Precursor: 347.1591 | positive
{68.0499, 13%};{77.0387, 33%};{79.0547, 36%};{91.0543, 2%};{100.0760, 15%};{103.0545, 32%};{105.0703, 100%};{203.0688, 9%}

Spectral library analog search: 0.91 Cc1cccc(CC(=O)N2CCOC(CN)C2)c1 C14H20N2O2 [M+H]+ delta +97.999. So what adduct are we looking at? [M+H]+. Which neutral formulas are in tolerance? C11H25ClF2N6S (+0.1 ppm), C15H26ClF3O3 (-1.3 ppm), C11H27FN4O3S2 (+2.8 ppm), C16H21F3N2O3 (+4.0 ppm); 66 CHNOPSFCl formulas within 10 ppm. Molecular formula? C16H21F3N2O3. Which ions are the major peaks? 203.0688 C10H10F3O+; 105.0703 C8H9+; 103.0545 C8H7+; 100.0760 C5H10NO+; 79.0547 C6H7+; 77.0387 C6H5+; 68.0499 C4H6N+. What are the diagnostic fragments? 77.0387 = phenyl. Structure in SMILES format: COC1CNC(C(=O)NCc2ccc(C)cc2OCC(F)(F)F)C1. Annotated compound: (2S,4S)-4-methoxy-N-{[4-methyl-2-(2,2,2-trifluoroethoxy)phenyl]methyl}pyrrolidine-2-carboxamide. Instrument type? Bruker timsTOF Pro 2. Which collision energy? 60 eV.
